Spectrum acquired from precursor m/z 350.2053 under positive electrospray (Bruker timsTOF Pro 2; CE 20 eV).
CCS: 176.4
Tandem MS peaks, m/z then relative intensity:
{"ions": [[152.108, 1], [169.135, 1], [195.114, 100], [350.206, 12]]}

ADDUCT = [M+H]+
CANDIDATE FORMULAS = C16H26F3N3O2 (+0.9 ppm), C9H26F3N9S (-1.1 ppm), C19H28FN3S (-2.2 ppm); 29 CHNOPSFCl formulas within 10 ppm
FORMULA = C16H26F3N3O2
FRAGMENTS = 195.114 C10H15N2O2+
SMILES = CCC(C)C(NC(=O)N1CCC(N2CCCC2=O)CC1)C(F)(F)F
NAME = 4-(2-oxopyrrolidin-1-yl)-N-(1,1,1-trifluoro-3-methylpentan-2-yl)piperidine-1-carboxamide
